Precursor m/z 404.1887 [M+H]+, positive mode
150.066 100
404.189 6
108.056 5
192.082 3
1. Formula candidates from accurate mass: C25H26ClN3 (-0.3 ppm), C16H28F3NO7 (-0.9 ppm), C23H22FN5O (+1.5 ppm), C15H29N7O2S2 (-2.5 ppm); 49 CHNOPSFCl formulas within 5 ppm
2. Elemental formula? C23H22FN5O
3. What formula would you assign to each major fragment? 150.066 C7H8N3O+, 108.056 C5H6N3+
4. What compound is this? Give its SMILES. c1[nH]c2ccccc2c1C(CNC(=O)CCNc1ncccn1)c1ccc(F)cc1
5. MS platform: Orbitrap ID-X
6. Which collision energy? NCE 20%
